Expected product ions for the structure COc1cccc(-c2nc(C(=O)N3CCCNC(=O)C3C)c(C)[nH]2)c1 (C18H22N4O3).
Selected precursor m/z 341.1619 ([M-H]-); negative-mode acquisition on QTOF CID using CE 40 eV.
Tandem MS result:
118.029:6 144.069:3 172.064:46 186.080:87 187.087:50 197.072:4 198.078:4 200.059:14 212.083:7 214.075:100 241.087:11 242.093:9 256.110:23 283.096:38 287.151:3 297.135:7 298.145:16 313.167:42 326.139:4 341.161:11
Ion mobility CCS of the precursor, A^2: 186.9
